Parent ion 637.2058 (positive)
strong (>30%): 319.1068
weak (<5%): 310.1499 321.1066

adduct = [2M+H]+
formula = C14H14F4N2O2
rdbe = 7
instrument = Bruker timsTOF Pro 2
collision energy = 20 eV
ccs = 240.1
